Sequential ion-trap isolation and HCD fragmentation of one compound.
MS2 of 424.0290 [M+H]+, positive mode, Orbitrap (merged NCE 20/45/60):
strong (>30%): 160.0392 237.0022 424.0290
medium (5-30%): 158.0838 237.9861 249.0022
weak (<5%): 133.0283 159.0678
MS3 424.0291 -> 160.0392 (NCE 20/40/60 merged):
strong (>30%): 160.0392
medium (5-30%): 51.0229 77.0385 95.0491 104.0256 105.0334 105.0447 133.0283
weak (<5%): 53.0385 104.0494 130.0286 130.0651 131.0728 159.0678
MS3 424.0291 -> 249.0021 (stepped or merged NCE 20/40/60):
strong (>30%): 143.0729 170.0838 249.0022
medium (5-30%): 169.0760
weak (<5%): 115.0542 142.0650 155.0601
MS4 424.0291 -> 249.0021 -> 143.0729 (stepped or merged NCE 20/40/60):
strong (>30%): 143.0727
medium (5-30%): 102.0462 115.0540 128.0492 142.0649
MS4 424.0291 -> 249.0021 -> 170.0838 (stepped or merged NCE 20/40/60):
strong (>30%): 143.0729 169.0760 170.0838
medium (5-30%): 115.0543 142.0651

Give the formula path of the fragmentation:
C20H15BrN3O3+ -(C11H9BrN2O)-> C9H6NO2+
C20H15BrN3O3+ -(C9H5NO3)-> C11H10BrN2+ -(CHBrN)-> C10H9N+
C20H15BrN3O3+ -(C9H5NO3)-> C11H10BrN2+ -(Br)-> C11H10N2+
State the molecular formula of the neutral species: C20H14BrN3O3. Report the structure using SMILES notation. Cc1cc(NC(=O)CN2C(=O)c3ccccc3C2=O)c2cc(Br)ccc2n1.
